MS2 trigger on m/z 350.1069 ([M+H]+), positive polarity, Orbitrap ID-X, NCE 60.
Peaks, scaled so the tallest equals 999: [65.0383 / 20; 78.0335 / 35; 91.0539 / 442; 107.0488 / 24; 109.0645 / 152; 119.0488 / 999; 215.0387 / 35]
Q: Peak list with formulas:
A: 215.0387 C10H7N4S+, 119.0488 C8H7O+, 91.0539 C7H7+
Q: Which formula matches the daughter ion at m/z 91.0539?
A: C7H7+
Q: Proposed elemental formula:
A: C18H15N5OS
Q: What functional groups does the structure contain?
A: amide, benzene ring, thiophene
Q: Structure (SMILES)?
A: Cc1ccccc1C(=O)NCc1nnc2ccc(-c3ccsc3)nn12
